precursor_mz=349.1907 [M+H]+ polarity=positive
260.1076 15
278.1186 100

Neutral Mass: 348.1838
Candidate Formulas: C22H24N2O2 (-1.0 ppm), C16H29ClF4O (-2.5 ppm), C15H24N8S (-3.0 ppm), C15H29FN4S2 (+4.8 ppm); 20 CHNOPSFCl formulas within 5 ppm
Formula: C22H24N2O2
Class: Benzenoids > Benzene and substituted derivatives > Styrenes
Smiles: N1(CC=C(c2ccc(C)cc2)c2cccc(C=CC(=O)O)n2)CCCC1
Name: Acrivastine
Instrument: Orbitrap ID-X
Collision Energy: 30% (normalized)
